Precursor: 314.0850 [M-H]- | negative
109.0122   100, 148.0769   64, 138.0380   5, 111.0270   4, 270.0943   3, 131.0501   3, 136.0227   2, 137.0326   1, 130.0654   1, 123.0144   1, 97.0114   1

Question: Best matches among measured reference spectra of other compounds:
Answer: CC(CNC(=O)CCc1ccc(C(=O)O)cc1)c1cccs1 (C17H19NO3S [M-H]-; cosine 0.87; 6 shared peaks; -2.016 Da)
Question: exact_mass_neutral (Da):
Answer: 315.0929
Question: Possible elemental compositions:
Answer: C15H19F2NS2 (-1.3 ppm), C17H17NO3S (-2.0 ppm), C12H17F4NO2S (+2.1 ppm), C17H14FNO4 (+5.0 ppm), C18H15F2NS (+9.4 ppm); 51 CHNOPSFCl formulas within 10 ppm
Question: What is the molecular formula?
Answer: C17H17NO3S
Question: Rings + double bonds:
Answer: 10
Question: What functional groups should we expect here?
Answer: carboxylic acid, amide, benzene ring, thiophene
Question: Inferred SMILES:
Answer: O=C(O)c1ccc(CCC(=O)N2CCc3sccc3C2)cc1
Question: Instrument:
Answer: Bruker timsTOF Pro 2
Question: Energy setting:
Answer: 40 eV
Question: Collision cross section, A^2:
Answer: 174.1
